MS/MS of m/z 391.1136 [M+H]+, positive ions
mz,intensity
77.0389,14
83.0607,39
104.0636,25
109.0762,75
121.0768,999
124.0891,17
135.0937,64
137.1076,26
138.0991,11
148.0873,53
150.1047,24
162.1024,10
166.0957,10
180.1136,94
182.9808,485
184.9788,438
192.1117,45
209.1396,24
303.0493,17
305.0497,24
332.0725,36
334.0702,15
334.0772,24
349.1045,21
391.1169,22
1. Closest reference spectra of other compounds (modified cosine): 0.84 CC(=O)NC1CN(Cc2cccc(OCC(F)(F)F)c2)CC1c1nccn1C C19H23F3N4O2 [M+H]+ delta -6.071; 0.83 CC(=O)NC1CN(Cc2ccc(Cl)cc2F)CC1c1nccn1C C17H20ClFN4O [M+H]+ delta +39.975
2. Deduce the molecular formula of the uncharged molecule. C18H23BrN4O
3. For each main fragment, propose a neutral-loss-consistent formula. 182.9808 C8H8Br+; 180.1136 C9H14N3O+; 135.0937 C8H11N2+; 121.0768 C7H9N2+; 109.0762 C6H9N2+
4. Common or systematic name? N-[(3S,4R)-1-[(3-bromo-4-methylphenyl)methyl]-4-(1-methyl-1H-imidazol-2-yl)pyrrolidin-3-yl]acetamide
5. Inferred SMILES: CC(=O)NC1CN(Cc2ccc(C)c(Br)c2)CC1c1nccn1C
6. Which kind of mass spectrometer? Bruker timsTOF Pro 2
7. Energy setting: 40 eV
8. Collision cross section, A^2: 184.6
